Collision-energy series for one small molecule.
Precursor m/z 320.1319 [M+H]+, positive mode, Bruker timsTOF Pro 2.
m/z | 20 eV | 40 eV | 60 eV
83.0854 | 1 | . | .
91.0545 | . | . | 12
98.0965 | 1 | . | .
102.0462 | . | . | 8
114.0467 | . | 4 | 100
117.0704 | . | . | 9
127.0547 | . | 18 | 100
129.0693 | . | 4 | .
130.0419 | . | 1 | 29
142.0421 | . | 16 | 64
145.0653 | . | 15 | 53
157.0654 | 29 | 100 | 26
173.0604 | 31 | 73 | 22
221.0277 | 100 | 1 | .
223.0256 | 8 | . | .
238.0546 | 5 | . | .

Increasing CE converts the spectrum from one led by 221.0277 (C11H9O3S+) to one led by 114.0467 (C9H6+).
Question: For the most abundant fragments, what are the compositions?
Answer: 221.0277 C11H9O3S+; 157.0654 C11H9O+; 145.0653 C10H9O+; 142.0421 C10H6O+; 127.0547 C10H7+; 114.0467 C9H6+
Question: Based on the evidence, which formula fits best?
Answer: C17H21NO3S
Question: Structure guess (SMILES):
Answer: COc1ccc(S(=O)(=O)NC2CCCCC2)c2ccccc12
